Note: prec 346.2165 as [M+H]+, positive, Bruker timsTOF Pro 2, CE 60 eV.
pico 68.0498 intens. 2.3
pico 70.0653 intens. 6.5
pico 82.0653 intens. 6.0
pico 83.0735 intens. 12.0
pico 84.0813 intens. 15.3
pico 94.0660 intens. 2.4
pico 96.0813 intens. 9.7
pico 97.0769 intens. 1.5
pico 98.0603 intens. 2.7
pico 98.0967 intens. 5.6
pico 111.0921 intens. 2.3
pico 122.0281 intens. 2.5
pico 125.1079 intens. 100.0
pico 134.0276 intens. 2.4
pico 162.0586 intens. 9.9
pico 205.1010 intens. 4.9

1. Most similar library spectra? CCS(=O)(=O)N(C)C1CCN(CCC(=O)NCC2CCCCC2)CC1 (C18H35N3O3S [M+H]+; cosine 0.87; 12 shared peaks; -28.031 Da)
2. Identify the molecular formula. C16H31N3O3S
3. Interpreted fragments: 162.0586 C6H12NO2S+, 125.1079 C7H13N2+, 96.0813 C6H10N+, 84.0813 C5H10N+, 83.0735 C5H9N+
4. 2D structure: C1CCCCC1NC(=O)CCN1CCC(N(C)S(C)(=O)=O)CC1
